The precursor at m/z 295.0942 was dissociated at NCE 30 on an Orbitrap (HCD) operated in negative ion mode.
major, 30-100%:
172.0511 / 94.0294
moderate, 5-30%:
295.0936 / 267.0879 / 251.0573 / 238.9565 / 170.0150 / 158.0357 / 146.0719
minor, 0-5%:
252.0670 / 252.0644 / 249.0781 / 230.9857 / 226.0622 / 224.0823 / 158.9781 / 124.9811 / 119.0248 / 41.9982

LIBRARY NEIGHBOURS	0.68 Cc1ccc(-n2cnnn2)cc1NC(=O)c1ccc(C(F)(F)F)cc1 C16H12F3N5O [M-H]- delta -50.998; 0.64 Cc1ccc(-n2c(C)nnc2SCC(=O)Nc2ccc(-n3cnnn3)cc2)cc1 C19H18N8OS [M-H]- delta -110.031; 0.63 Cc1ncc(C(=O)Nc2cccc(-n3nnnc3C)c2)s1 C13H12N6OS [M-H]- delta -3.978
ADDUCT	[M-H]-
FORMULA	C14H12N6O2
PRECURSOR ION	C14H11N6O2-
FRAGMENTS	119.0248 C6H3N2O-; 94.0294 C5H4NO-; 41.9982 CNO-
SMILES	Cc1nnnn1-c1cccc(NC(=O)c2ccc(=O)[nH]c2)c1
